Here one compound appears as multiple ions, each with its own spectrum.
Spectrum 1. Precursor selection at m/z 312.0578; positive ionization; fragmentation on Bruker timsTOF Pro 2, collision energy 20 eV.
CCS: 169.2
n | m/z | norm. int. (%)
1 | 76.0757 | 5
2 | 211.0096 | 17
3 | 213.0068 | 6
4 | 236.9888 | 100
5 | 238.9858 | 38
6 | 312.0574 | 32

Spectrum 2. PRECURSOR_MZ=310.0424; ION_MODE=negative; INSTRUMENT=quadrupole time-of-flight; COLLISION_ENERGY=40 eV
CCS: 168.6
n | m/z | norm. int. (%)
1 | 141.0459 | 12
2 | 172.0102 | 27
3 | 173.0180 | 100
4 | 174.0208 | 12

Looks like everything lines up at 311.0505 from 312.0578 as [M+H]+, 311.0497 from 310.0424 as [M-H]- neutral.
{"formula": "C13H14ClN3O2S", "fragments": "from the [M+H]+ precursor, 236.9888 C10H6ClN2OS+; 211.0096 C9H8ClN2S+; 76.0757 C3H10NO+", "smiles": "CC(CO)NC(=O)Nc1cccnc1-c1ccc(Cl)s1"}
